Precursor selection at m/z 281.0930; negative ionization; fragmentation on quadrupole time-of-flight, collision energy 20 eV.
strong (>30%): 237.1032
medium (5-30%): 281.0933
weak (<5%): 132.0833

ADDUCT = [M-H]-
FORMULA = C16H14N2O3
FRAGMENTS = 237.1032 C15H13N2O-
SMILES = OC(=O)c1ccc(C(=O)N2c3ccccc3CC2C)cn1
